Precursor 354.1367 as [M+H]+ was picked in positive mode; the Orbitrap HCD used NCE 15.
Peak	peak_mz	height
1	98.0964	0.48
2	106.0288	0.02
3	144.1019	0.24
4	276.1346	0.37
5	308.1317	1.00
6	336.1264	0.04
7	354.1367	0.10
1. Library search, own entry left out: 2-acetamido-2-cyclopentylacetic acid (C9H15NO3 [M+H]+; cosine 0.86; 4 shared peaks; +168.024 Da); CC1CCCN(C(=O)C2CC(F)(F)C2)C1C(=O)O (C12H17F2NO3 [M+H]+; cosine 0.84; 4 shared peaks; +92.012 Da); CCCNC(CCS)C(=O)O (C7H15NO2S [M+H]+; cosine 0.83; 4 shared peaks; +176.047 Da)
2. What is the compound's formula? C17H23NO5S
3. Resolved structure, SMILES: C1CCCCC1(NC(=O)Cc1ccc(S(=O)(=O)CC)cc1)C(=O)O
